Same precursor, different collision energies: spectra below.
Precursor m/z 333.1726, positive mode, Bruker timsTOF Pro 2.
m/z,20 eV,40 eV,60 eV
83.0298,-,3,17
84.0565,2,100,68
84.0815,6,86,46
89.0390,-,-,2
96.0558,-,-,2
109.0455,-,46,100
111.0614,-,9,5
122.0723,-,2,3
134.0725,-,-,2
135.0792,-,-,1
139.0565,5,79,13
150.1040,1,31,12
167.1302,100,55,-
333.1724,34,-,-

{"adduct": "[M+H]+", "formula": "C17H21FN4O2", "smiles": "C1CCN(C(=O)Cc2cc(F)ccc2OC)C(c2n[nH]c(C)n2)C1"}
